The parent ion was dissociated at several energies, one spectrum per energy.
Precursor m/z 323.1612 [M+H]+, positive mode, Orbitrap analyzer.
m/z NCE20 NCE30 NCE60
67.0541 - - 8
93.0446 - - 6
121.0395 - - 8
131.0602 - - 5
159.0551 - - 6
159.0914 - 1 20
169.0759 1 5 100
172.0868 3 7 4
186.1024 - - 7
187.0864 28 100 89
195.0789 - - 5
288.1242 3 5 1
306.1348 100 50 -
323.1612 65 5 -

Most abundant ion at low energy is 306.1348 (C17H16N5O+); at high energy it is 169.0759 (C11H9N2+).
formula	C17H18N6O
smiles	NC(=O)c1cnccc1N1CCC(c2nnc3ccccn23)CC1
